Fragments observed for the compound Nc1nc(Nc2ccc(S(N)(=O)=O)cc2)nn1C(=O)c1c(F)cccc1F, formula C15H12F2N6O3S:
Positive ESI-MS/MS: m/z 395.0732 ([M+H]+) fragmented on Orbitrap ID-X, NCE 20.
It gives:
mz,intensity,formula
141.0147,100,C7H3F2O+
174.0778,11,C8H8N5+
238.0398,3,C8H8N5O2S+
395.0740,5,C15H13F2N6O3S+
